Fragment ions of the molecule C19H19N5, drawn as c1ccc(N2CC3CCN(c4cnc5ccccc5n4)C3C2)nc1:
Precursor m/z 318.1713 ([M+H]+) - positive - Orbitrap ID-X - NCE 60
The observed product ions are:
strong (>30%): 67.0542 [C5H7+] 79.0542 [C6H7+] 107.0604 [C6H7N2+] 145.0762 [C9H9N2+] 146.0714 [C8H8N3+] 173.1077 [C11H13N2+] 224.1188 [C14H14N3+]
medium (5-30%): 95.0604 [C5H7N2+] 96.0444 119.0604 [C7H7N2+] 129.0449 [C8H5N2+] 131.0605 [C8H7N2+] 158.0713 [C9H8N3+] 183.0921 [C12H11N2+] 196.0873 [C12H10N3+]
